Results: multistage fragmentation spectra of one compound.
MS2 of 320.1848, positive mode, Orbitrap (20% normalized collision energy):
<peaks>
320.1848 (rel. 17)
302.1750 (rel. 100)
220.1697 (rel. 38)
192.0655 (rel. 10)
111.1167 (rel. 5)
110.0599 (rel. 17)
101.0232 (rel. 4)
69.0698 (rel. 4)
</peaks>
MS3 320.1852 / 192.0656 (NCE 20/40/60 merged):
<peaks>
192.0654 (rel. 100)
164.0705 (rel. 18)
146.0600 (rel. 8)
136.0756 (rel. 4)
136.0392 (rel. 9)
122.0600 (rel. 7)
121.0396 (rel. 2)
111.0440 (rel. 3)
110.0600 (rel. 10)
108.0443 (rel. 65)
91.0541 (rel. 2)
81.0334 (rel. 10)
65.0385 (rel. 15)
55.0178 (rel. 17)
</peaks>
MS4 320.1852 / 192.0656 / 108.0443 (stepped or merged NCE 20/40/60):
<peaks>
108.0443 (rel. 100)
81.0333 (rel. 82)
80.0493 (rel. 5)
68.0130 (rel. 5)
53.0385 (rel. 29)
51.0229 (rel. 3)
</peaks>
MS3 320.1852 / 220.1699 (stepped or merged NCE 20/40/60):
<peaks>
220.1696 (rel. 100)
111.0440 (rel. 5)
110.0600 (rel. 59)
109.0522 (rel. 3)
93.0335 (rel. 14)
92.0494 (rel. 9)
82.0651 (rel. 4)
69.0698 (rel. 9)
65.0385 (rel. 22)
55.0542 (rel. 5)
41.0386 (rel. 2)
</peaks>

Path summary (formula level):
C18H26NO4+, minus C8H16O gives C10H10NO3+, minus C4H4O2 gives C6H6NO+
C18H26NO4+, minus C4H4O3 gives C14H22NO+
1. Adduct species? [M+H]+
2. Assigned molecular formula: C18H25NO4
3. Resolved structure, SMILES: O=C(O)CCC(=O)Nc1ccc(OCCC2CCCCC2)cc1
